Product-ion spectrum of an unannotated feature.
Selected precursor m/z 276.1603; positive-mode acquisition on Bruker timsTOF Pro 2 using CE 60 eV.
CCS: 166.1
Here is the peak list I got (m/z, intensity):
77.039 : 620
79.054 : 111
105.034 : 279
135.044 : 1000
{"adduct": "[M+H]+", "neutral_mass": "275.1521", "precursor_ion": "C16H22NO3+", "diagnostic_ions": "135.044 = methylenedioxybenzyl or methoxybenzoyl, 77.039 = phenyl", "formula": "C16H21NO3", "smiles": "CC1(C)C(NCc2ccc3c(c2)OCO3)C2CCOC21"}
